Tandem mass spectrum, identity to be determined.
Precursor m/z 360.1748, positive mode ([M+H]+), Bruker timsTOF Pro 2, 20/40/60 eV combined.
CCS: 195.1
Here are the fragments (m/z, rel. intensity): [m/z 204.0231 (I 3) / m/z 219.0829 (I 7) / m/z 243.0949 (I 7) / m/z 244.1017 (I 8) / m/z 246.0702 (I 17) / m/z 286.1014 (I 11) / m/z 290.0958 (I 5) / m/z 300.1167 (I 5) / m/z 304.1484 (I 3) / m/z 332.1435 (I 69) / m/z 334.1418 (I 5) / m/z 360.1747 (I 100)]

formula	C19H25N3O2S
smiles	COCCC1(C(=O)Nc2ccc3nc(N4CCCC4)sc3c2)CCC1
